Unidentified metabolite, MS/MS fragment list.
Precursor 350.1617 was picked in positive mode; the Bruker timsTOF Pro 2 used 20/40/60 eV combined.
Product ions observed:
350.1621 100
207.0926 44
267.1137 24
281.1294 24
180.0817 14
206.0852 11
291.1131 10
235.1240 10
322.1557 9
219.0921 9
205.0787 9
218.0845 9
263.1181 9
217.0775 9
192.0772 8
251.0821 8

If [M+H]+ is correct, the neutral compound is 350.1617 - 1.0073 = 349.1544 Da.
My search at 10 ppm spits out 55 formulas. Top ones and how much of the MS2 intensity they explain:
C10H21FN9O2P +1.3 ppm, 96%
C19H19N5O2 +1.6 ppm, 96%
C11H23N7O4S +3.4 ppm, 92%
C15H27NO6S -4.3 ppm, 85%
Parsimony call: C19H19N5O2 (+1.6 ppm, RDBE 13) beats C10H21FN9O2P, which covers the fragments equally but needs more heteroatom kinds.
Annotated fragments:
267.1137 C16H15N2O2+, loss of C3H5N3
235.1240 C16H15N2+, loss of C3H5N3O2
207.0926 C14H11N2+, loss of C5H9N3O2
206.0852 C14H10N2+, loss of C5H10N3O2
180.0817 C13H10N+, loss of C6H10N4O2
Fragment-to-structure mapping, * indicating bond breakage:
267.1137 *C=C1CN(CC)Cc2c1nc1ccccc1c2C(=O)O
Output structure CCN1CC(=Cc2cnnn2C)c2nc3ccccc3c(C(=O)O)c2C1, formula C19H19N5O2.
